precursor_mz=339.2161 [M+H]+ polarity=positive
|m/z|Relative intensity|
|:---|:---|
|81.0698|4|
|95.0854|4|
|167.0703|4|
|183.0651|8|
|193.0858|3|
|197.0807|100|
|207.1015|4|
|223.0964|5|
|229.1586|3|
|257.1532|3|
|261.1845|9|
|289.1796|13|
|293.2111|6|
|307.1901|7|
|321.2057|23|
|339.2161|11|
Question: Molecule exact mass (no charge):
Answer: 338.2093
Question: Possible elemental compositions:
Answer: C14H31ClN4O3 (+1.0 ppm), C19H30O5 (-1.5 ppm), C12H27FN6O4 (+3.1 ppm); 12 CHNOPSFCl formulas within 5 ppm
Question: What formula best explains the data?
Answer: C19H30O5
Question: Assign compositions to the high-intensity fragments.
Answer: 321.2057 C19H29O4+, 289.1796 C18H25O3+, 261.1845 C17H25O2+, 197.0807 C10H13O4+, 183.0651 C9H11O4+
Question: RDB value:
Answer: 5
Question: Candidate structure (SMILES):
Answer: COC1=C(OC)C(=O)C(CCCCCCCCCCO)=C(C)C1=O
Question: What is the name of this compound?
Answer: idebenone
Question: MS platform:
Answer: Orbitrap ID-X
Question: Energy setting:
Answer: 15% (normalized)
